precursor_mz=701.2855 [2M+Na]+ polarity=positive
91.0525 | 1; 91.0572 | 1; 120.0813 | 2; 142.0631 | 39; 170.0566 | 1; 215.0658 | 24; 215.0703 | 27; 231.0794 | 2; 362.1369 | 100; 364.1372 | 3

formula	C20H21NO4
precursor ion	C40H42N2NaO8+
groups	carboxylic acid, amide, benzene ring
smiles	C1COCC1c1cccc(C(=O)N(CC(=O)O)Cc2ccccc2)c1
instrument	Bruker timsTOF Pro 2
collision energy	60 eV
ccs	252.2
